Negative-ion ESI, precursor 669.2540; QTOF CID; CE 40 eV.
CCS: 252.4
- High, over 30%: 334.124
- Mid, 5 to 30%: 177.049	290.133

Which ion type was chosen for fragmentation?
[2M-H]-
Formula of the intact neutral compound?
C16H21N3O3S
Which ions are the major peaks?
290.133 C15H20N3OS-; 177.049 C9H9N2S-
Tentative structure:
CCCC(C)(NC(=O)c1sc2nc(C)nc(C)c2c1C)C(=O)O
